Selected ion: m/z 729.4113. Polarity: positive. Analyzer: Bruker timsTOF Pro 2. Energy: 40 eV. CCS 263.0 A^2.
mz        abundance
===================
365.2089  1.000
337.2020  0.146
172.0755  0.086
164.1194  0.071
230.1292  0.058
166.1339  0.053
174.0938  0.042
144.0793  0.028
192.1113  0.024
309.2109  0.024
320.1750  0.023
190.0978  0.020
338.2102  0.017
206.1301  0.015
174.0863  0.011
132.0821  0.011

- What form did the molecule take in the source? [2M+H]+
- Formula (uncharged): C20H24N6O
- For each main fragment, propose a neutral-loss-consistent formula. 365.2089 C20H25N6O+; 166.1339 C9H16N3+; 164.1194 C9H14N3+
- From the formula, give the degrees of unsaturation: 12
- What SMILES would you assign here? Cc1cccc(-n2nnc(C(=O)N3CCCC(c4cc(C)n[nH]4)C3)c2C)c1
- Title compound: 1-[5-methyl-1-(3-methylphenyl)-1H-1,2,3-triazole-4-carbonyl]-3-(3-methyl-1H-pyrazol-5-yl)piperidine
